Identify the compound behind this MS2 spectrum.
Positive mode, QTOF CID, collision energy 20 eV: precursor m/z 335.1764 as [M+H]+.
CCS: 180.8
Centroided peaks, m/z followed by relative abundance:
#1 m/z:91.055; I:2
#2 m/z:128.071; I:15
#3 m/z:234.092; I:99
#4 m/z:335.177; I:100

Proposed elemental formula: C21H22N2O2. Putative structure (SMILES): CC1CN(C(=O)c2cn(Cc3ccccc3)c3ccccc23)CCO1.
